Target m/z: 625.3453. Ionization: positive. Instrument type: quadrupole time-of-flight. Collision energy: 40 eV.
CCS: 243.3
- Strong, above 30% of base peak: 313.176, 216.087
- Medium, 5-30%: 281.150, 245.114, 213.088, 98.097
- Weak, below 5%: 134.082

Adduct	[2M+H]+
Neutral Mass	312.1685
Precursor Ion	C30H49N4O10+
Fragments	313.176 C15H25N2O5+; 245.114 C10H17N2O5+; 216.087 C9H14NO5+; 213.088 C9H13N2O4+; 98.097 C6H12N+
Formula	C15H24N2O5
Groups	carboxylic acid; amide; lactam; methoxy
Name	2-[1-(1-cyclopentyl-5-oxopyrrolidin-3-yl)-N-(2-methoxyethyl)formamido]acetic acid
Smiles	COCCN(CC(=O)O)C(=O)C1CC(=O)N(C2CCCC2)C1
